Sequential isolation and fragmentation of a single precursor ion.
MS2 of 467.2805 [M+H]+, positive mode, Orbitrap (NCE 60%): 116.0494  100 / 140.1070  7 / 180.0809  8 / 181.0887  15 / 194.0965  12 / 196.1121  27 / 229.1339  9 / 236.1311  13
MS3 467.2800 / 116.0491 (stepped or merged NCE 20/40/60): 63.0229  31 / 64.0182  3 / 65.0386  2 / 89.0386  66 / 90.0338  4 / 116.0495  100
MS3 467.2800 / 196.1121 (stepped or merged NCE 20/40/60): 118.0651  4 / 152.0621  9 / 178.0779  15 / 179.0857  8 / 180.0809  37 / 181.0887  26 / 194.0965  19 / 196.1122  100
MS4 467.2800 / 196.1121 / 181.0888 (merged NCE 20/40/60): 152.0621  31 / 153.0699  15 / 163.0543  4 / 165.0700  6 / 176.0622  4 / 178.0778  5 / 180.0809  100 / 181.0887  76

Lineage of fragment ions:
C30H35N4O+, minus C22H29N3O gives C8H6N+
C30H35N4O+, minus C16H21N3O gives C14H14N+, minus CH3 gives C13H11N+
Which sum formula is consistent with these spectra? C30H34N4O. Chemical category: Organoheterocyclic compounds > Diazinanes > Piperazines. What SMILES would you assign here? N#Cc1ccc(CNC(=O)CCCCCN2CCN(c3ccccc3-c3ccccc3)CC2)cc1.
